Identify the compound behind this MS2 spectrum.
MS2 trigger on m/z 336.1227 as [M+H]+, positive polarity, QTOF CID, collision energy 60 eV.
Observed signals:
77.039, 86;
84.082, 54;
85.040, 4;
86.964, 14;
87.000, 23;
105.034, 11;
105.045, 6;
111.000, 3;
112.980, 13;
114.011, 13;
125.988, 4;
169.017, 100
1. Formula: C15H18ClN5O2
2. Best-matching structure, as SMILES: C1CC1c1n[nH]c(C(=O)NC2CCCC2Oc2cn[nH]c2)c1Cl
